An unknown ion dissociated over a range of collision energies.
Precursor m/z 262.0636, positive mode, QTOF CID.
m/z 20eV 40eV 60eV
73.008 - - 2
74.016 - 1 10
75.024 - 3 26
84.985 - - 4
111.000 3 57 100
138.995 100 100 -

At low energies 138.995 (C7H4ClO+) dominates the spectrum; 111.000 (C6H4Cl+) does so at high energies.
Adduct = [M+H]+
Fragments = 138.995 C7H4ClO+; 111.000 C6H4Cl+; 75.024 C6H3+; 74.016 C6H2+
Formula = C14H12ClNO2
Smiles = COc1ccccc1NC(=O)c1ccccc1Cl
Name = 2-chloro-N-(2-methoxyphenyl)benzamide
